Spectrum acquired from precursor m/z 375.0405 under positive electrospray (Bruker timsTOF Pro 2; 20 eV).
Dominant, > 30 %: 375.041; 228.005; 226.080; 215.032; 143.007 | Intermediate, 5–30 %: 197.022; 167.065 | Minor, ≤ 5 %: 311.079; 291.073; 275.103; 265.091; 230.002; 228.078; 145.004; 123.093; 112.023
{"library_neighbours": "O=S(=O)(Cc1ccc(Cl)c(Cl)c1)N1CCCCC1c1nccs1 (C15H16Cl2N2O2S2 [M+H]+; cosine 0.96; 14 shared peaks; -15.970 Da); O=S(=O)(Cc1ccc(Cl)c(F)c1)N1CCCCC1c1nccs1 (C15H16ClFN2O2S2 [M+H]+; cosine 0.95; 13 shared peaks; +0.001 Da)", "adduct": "[M+H]+", "formula": "C15H16ClFN2O2S2", "rdbe": "8", "smiles": "O=S(=O)(Cc1cc(Cl)ccc1F)N1CCCCC1c1nccs1"}
